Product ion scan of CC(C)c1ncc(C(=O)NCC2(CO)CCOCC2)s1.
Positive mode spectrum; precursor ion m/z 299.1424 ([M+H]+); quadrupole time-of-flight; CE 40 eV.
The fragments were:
Minor, 0-5%:
83.991 [C3H2NS+], 183.060 [C8H11N2OS+]
Moderate, 5-30%:
86.007 [C3H4NS+], 112.022 [C5H6NS+], 171.060 [C7H11N2OS+], 299.143 [C14H23N2O3S+]
Major, 30-100%:
113.030 [C5H7NS+], 126.038 [C6H8NS+], 128.054 [C6H10NS+], 154.033 [C7H8NOS+]
